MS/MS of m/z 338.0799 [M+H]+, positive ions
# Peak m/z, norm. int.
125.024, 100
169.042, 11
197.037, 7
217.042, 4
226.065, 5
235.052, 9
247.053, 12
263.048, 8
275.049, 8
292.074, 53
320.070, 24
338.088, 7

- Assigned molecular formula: C16H16ClNO5
- Key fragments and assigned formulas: 320.070 C16H15ClNO4+, 292.074 C15H15ClNO3+, 275.049 C15H12ClO3+, 169.042 C9H10ClO+, 125.024 C6H5O3+
- Report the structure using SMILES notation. Cc1cc(OCC(=O)NCc2ccc(C(=O)O)o2)cc(C)c1Cl
- Which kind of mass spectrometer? Bruker timsTOF Pro 2
- CE: 20 eV
- Collision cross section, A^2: 184.8
